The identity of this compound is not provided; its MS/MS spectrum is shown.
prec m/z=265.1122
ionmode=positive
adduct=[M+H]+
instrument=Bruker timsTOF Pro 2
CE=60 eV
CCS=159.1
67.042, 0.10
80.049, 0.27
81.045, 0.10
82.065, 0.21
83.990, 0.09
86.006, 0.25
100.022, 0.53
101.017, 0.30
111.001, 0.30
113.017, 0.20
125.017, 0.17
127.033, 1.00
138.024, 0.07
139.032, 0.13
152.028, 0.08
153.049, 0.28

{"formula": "C12H16N4OS", "groups": "tertiary amine; aniline nitrogen; piperazine; thiazole", "smiles": "Cc1cc(CN2CCN(c3nccs3)CC2)no1"}
